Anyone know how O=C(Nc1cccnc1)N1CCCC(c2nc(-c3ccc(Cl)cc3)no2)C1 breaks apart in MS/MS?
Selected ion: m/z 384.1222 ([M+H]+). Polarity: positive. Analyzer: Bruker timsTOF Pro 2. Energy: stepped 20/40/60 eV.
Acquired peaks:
# DOMINANT, > 30 %
121.040	264.091
# INTERMEDIATE, 5–30 %
84.081	179.001	384.124
# MINOR, ≤ 5 %
112.076	151.007	165.022	262.075
